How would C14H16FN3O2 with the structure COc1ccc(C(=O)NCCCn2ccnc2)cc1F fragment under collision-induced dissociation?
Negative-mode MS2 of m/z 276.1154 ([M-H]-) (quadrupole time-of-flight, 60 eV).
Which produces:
below 5%: 89.002 [C6HO-], 90.012, 166.029
5-30%: 67.030 [C3H3N2-], 90.010
above 30% of base peak: 110.017
CCS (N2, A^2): 168.0
